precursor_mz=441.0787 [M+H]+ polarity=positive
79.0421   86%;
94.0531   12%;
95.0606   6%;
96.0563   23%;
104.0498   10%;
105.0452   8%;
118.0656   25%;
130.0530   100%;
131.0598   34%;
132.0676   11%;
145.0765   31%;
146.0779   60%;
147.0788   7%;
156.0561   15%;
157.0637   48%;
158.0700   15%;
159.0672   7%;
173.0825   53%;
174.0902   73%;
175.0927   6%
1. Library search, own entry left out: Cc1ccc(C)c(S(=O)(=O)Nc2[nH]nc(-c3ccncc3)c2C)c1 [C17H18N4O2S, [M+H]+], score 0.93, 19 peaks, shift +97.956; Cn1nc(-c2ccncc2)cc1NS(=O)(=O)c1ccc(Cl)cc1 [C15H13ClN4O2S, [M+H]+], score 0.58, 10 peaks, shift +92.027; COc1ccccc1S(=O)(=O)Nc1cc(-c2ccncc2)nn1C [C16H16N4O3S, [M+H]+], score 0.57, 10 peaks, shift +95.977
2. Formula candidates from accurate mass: C21H17ClN4O3S (+1.0 ppm), C16H20ClF3N4OS2 (-1.1 ppm), C25H17N2O2PS (-7.8 ppm), C17H18ClF4N2O3P (+7.8 ppm), C14H22FN4O5PS2 (-8.9 ppm); 354 CHNOPSFCl formulas within 10 ppm
3. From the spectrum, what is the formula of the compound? C21H17ClN4O3S
4. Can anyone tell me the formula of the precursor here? C21H18ClN4O3S+
5. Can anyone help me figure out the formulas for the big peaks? 173.0825 C9H9N4+; 159.0672 C8H7N4+; 156.0561 C9H6N3+; 96.0563 C4H6N3+; 79.0421 C5H5N+
6. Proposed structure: Cc1c(-c2ccncc2)n[nH]c1NS(=O)(=O)c1ccc(Oc2cccc(Cl)c2)cc1
7. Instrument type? Bruker timsTOF Pro 2
8. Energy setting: 60 eV
9. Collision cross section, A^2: 206.2
